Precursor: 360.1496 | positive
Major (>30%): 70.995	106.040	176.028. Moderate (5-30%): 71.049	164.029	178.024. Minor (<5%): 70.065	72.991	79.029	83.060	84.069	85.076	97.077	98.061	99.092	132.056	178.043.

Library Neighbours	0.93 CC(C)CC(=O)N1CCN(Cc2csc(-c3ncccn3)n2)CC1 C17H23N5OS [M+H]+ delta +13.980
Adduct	[M+H]+
Candidate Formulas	C11H27Cl2N7S (-0.7 ppm), C17H21N5O2S (+2.0 ppm), C12H19F2N9S (-8.1 ppm), C14H17N9O3 (-8.7 ppm), C14H22ClF4N3O (+9.9 ppm); 71 CHNOPSFCl formulas within 10 ppm
Formula	C17H21N5O2S
Fragments	178.043 C8H8N3S+, 176.028 C8H6N3S+, 164.029 C7H6N3S+, 99.092 C5H11N2+, 84.069 C4H8N2+, 79.029 C4H3N2+, 71.049 C4H7O+
Smiles	O=C(C1CCCO1)N1CCN(Cc2csc(-c3ncccn3)n2)CC1
Name	2-(4-{[4-(oxolane-2-carbonyl)piperazin-1-yl]methyl}-1,3-thiazol-2-yl)pyrimidine
Instrument	Bruker timsTOF Pro 2
Collision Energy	60 eV
Ccs	188.4
